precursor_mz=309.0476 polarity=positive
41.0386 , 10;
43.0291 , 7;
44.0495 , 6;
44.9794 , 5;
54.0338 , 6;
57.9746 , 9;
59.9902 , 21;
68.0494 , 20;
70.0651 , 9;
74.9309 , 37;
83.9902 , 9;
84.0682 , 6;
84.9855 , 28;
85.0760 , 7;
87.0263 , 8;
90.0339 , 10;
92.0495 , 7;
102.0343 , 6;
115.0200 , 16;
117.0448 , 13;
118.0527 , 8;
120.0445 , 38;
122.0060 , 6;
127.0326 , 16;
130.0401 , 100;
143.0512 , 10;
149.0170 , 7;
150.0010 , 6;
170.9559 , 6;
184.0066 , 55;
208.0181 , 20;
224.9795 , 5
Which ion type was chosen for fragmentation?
[M+H]+
Formulas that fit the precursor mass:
C12H18ClO3PS (+0.1 ppm), C12H12N4O2S2 (+0.5 ppm), C11H14ClFN2O3S (+1.8 ppm), C6H18Cl2N6S2 (-2.7 ppm), C22H9Cl (+3.4 ppm); 48 CHNOPSFCl formulas within 5 ppm
Which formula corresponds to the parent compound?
C12H12N4O2S2
Can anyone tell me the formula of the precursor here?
C12H13N4O2S2+
Substructures:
sulfonamide, benzene ring
In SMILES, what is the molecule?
CCCc1nnc(NC2=NS(=O)(=O)c3ccccc32)s1
Which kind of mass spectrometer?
Orbitrap ID-X
Collision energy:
NCE 60
